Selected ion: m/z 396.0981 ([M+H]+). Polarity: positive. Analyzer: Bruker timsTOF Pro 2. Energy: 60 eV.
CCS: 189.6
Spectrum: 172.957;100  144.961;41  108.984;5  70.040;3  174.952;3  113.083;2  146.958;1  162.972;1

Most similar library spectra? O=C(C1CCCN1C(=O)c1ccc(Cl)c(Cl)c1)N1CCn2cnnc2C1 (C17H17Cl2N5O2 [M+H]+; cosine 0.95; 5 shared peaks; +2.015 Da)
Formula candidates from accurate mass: C17H19Cl2N5O2 (-1.9 ppm), C15H20ClF2N3O3S (+6.6 ppm), C26H15ClFN (+7.9 ppm), C20H17N3O4S (-8.0 ppm), C13H22F4NO4PS (-8.9 ppm); 177 CHNOPSFCl formulas within 10 ppm
Provide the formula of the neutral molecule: C17H19Cl2N5O2
Key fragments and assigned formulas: 172.957 C7H3Cl2O+; 144.961 C6H3Cl2+; 108.984 C6H2Cl+; 70.040 C2H4N3+
SMILES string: CN(Cc1nnc[nH]1)C(=O)C1CCCN(C(=O)c2ccc(Cl)c(Cl)c2)C1
